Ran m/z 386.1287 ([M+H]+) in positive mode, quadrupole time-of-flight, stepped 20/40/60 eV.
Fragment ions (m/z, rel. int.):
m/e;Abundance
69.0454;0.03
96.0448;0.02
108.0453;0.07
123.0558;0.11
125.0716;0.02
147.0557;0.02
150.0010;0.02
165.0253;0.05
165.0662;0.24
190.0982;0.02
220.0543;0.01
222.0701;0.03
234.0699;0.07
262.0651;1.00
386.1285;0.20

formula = C18H19N5O3S
groups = amide, phenol, methoxy, thioether, benzene ring, pyridine
smiles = COc1ccc(-n2c(C)nnc2SCC(=O)NCc2ncccc2O)cc1
